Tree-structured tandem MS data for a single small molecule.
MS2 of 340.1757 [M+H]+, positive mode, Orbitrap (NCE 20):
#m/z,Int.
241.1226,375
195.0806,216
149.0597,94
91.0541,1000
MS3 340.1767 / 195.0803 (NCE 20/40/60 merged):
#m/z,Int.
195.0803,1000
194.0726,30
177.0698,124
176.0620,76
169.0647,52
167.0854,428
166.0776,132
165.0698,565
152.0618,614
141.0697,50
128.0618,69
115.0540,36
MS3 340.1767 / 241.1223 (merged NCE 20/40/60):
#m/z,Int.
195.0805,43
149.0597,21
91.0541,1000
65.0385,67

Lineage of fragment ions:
C18H22N5O2+, minus C4H11N5O gives C14H11O+
C18H22N5O2+, minus C2H5N5 gives C16H17O2+
So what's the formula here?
C18H21N5O2
Assigned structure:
C(C)Oc1cc(CNc2nnnn2C)ccc1OCc1ccccc1
